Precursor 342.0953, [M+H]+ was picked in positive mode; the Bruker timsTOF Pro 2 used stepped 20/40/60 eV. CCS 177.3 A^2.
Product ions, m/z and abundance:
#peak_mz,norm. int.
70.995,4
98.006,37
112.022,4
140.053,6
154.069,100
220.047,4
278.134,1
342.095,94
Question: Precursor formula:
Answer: C14H20N3O3S2+
Question: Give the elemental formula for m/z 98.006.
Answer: C4H4NS+
Question: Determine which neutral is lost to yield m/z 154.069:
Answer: C6H8N2O3S
Question: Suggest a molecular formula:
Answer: C14H19N3O3S2
Question: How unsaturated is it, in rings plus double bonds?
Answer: 7
Question: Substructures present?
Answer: thiazole
Question: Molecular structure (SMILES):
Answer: CC(C)(C)c1nc(CS(=O)(=O)Cc2noc(C3CC3)n2)cs1
Question: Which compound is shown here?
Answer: 3-{[(2-tert-butyl-1,3-thiazol-4-yl)methanesulfonyl]methyl}-5-cyclopropyl-1,2,4-oxadiazole
